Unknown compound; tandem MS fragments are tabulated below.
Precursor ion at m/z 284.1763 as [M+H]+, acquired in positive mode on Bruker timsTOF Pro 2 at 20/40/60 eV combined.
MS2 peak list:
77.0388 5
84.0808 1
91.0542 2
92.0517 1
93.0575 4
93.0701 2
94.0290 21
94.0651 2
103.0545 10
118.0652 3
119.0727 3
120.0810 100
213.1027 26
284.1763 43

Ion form [M+H]+; neutral M computed as 284.1763 - 1.0073 = 283.1690.
Within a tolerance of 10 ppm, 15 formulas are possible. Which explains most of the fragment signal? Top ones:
C17H21N3O +2.0 ppm, 98%
C14H22FN3O2 -2.1 ppm, 83%
C15H26NO2P -3.9 ppm, 83%
With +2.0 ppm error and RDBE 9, C17H21N3O fits the fragments better than the alternatives.
Candidate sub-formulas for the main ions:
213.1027 C13H13N2O+, loss of pyrrolidine (C4H9N)
120.0810 C8H10N+, loss of C9H12N2O
119.0727 C8H9N+, loss of C9H13N2O
118.0652 C8H8N+, loss of C9H14N2O
103.0545 C8H7+, loss of C9H15N3O
94.0290 C5H4NO+, loss of C12H18N2
93.0575 C6H7N+, loss of C11H15N2O
77.0388 C6H5+, loss of C11H17N3O; phenyl
Bond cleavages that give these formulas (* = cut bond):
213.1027 *CCc1ccc(NC(=O)c2cc[nH]c2)cc1
120.0810 *CCc1ccc(N*)cc1
119.0727 *CCc1ccc(N*)cc1
118.0652 *CCc1ccc(N*)cc1
In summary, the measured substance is O=C(Nc1ccc(CCN2CCCC2)cc1)c1cc[nH]c1, of composition C17H21N3O.
